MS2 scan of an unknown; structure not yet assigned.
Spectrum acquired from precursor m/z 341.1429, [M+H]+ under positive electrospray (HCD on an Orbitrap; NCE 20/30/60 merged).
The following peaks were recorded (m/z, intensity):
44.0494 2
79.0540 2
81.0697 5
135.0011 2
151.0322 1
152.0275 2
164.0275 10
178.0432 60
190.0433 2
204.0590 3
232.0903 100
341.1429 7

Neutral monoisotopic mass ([M+H]+): 341.1429 - 1.0073 = 340.1356 Da
Formula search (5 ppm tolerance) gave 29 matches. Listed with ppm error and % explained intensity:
C18H20N4OS -0.5 ppm, 100%
C17H22ClFN2O2 +0.7 ppm, 100%
C11H17FN10S +4.1 ppm, 100%
Tied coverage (C18H20N4OS / C11H17FN10S). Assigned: C18H20N4OS | -0.5 ppm | RDBE 11
Fragment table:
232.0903 C12H14N3S+, loss of C6H7NO
204.0590 C10H10N3S+, loss of C8H11NO
178.0432 C8H8N3S+, loss of C10H13NO
164.0275 C7H6N3S+, loss of C11H15NO
81.0697 C6H9+, loss of C12H12N4OS
Parts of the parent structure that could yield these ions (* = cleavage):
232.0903 *CC1CCCN(c2ncnc3ccsc23)C1
204.0590 *CCCN(C*)c1ncnc2ccsc12
Our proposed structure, Cc1cccc(OCC2CCCN(c3ncnc4ccsc34)C2)n1, matches the formula C18H20N4OS.
